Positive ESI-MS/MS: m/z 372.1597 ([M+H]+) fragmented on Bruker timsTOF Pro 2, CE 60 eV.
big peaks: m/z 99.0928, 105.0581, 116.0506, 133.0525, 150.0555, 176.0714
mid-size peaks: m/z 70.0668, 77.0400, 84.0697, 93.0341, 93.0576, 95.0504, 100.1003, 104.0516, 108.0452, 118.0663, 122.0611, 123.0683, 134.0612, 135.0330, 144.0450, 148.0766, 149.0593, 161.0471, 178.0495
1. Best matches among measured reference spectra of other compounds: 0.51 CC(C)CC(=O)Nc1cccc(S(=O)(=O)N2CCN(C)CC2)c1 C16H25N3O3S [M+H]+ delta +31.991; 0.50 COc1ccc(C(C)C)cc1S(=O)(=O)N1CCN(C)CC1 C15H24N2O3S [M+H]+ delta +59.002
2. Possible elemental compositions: C16H25N3O5S (+2.5 ppm), C22H18FN5 (-5.9 ppm), C16H26ClN5OS (-6.0 ppm); 74 CHNOPSFCl formulas within 10 ppm
3. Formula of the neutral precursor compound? C16H25N3O5S
4. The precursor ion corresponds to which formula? C16H26N3O5S+
5. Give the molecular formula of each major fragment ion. 176.0714 C10H10NO2+, 150.0555 C8H8NO2+, 133.0525 C8H7NO+, 123.0683 C7H9NO+, 122.0611 C7H8NO+, 105.0581 C7H7N+, 99.0928 C5H11N2+, 77.0400 C6H5+
6. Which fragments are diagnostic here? 77.0400 = phenyl
7. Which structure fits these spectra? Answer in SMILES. COc1ccc(S(=O)(=O)N2CCN(C)CC2)cc1NC(=O)C(C)OC
